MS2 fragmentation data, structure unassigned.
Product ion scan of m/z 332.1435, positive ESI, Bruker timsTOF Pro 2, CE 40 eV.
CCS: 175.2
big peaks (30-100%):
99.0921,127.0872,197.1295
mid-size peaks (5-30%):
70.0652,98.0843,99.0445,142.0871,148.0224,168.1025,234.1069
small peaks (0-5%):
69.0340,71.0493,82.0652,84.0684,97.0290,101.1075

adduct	[M+H]+
neutral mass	331.1354
fragments	197.1295 C10H17N2O2+, 127.0872 C6H11N2O+, 99.0921 C5H11N2+
formula	C17H21N3O2S
rdbe	9
smiles	O=C(C1CCOC1)N1CCN(Cc2nc3ccccc3s2)CC1
